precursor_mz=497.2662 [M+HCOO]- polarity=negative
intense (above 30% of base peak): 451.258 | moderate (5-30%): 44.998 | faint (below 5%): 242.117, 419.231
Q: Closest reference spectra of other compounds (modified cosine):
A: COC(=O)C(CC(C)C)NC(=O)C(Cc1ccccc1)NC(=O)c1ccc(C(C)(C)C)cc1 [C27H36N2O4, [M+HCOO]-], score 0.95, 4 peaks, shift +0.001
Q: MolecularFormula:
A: C27H36N2O4
Q: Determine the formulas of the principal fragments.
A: 451.258 C27H35N2O4-, 44.998 CHO2-
Q: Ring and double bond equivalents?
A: 11
Q: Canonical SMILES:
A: COC(=O)C(Cc1ccccc1)NC(=O)C(CC(C)C)NC(=O)c1ccc(C(C)(C)C)cc1
Q: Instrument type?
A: Orbitrap ID-X
Q: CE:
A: NCE 15
